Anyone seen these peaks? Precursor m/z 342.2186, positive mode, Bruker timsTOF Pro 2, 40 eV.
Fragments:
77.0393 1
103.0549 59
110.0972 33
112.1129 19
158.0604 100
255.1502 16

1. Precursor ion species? [M+H]+
2. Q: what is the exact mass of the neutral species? 341.2103
3. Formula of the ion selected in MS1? C20H28N3O2+
4. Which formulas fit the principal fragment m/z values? 255.1502 C16H19N2O+, 158.0604 C10H8NO+, 112.1129 C7H14N+, 110.0972 C7H12N+
5. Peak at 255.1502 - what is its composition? C16H19N2O+
6. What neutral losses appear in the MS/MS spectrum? C4H9NO (morpholine) to 255.1502
7. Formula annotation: C20H27N3O2
8. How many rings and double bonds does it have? 9
9. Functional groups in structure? tertiary amine, benzene ring, piperidine, morpholine
10. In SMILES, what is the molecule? c1ccc(-c2cnc(CN3CCC(CN4CCOCC4)CC3)o2)cc1
11. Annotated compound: 4-({1-[(5-phenyl-1,3-oxazol-2-yl)methyl]piperidin-4-yl}methyl)morpholine
